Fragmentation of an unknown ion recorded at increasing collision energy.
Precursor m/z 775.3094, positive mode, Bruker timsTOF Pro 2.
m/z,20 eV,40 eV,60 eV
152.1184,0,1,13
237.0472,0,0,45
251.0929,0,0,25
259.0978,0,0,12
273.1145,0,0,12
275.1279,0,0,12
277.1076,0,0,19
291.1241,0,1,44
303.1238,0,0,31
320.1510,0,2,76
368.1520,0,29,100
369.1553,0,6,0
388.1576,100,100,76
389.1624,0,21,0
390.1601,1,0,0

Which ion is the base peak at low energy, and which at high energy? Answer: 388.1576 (C19H20F2N5O2+) and 368.1520 (C19H19FN5O2+), respectively.
Question: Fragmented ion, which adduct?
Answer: [2M+H]+
Question: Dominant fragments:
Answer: 388.1576 C19H20F2N5O2+, 368.1520 C19H19FN5O2+, 320.1510 C18H18N5O+, 291.1241 C17H15N4O+, 237.0472 C11H7F2N2O2+, 152.1184 C8H14N3+
Question: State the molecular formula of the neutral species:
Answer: C19H19F2N5O2
Question: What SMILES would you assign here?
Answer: Cn1cc(C2CCN(C(=O)c3c[nH]nc3-c3cccc(OC(F)F)c3)C2)cn1
